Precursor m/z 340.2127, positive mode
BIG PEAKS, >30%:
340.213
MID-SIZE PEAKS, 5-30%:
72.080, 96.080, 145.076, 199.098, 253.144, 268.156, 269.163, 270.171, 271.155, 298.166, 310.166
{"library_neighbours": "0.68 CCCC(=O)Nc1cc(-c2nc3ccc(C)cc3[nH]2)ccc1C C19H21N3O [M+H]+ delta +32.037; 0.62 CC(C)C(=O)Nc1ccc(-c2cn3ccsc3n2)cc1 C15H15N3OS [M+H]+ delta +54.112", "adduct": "[M+H]+", "formula": "C19H25N5O", "precursor_ion": "C19H26N5O+", "fragments": "310.166 C17H20N5O+; 298.166 C16H20N5O+; 271.155 C15H19N4O+; 270.171 C15H20N5+; 253.144 C15H17N4+; 199.098 C11H11N4+; 145.076 C9H9N2+; 72.080 C4H10N+", "smiles": "CCCC(=O)Nc1ccc(Nc2nc(C)cc(N3CCCC3)n2)cc1", "instrument": "Orbitrap ID-X", "collision_energy": "NCE 60"}
